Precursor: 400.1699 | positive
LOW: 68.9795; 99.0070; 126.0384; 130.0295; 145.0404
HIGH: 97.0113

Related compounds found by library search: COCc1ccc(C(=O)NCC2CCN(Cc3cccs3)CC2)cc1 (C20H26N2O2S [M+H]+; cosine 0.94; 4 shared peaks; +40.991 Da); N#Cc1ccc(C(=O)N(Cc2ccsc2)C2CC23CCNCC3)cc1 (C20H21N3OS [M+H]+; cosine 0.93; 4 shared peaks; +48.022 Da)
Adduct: [M+H]+
Possible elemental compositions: C17H24F2N5O2P (-2.4 ppm), C21H25N3O3S (+2.4 ppm), C20H28Cl2FN3 (-4.5 ppm), C13H26FN5O6S (+9.6 ppm); 107 CHNOPSFCl formulas within 10 ppm
What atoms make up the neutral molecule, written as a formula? C21H25N3O3S
Translate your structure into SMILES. COCCN(Cc1cccs1)C(=O)c1nn(CC(C)C)c(=O)c2ccccc12
MS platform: Bruker timsTOF Pro 2
Collision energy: 60 eV
Collision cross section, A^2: 191.2
